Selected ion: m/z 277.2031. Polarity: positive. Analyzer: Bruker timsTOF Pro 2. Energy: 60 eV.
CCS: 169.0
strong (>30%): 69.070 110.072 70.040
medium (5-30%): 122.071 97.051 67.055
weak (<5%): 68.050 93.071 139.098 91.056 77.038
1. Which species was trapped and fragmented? [M+H]+
2. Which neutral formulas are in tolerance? C15H24N4O (+2.9 ppm), C14H29ClN2O (-3.7 ppm), C14H28O5 (+7.8 ppm), C12H28N4OS (-9.3 ppm); 8 CHNOPSFCl formulas within 10 ppm
3. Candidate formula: C15H24N4O
4. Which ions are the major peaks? 122.071 C6H8N3+; 110.072 C5H8N3+; 97.051 C3H5N4+; 70.040 C2H4N3+; 69.070 C5H9+
5. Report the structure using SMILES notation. CC(C)CC1(C(=O)NCc2nncn2C2CC2)CCC1
